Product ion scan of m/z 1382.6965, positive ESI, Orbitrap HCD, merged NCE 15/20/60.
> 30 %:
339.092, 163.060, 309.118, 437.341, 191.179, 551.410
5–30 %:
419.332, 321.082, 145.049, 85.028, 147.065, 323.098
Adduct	[M+NH4]+
Formula	C65H104O30
Smiles	C123C(O)CC4(C)C5(C)CCC6C(C)(C)C(OC7OC(C(=O)O)C(O)C(OC8OC(CO)C(O)C(O)C8OC8OC(C)C(O)C(O)C8OC8OCC(O)(CO)C8O)C7OC7OC(CO)C(O)C(O)C7O)CCC6(C)C5CCC4(OC1O)C2CC(C)(C)CC3OC(=O)C=CCCC
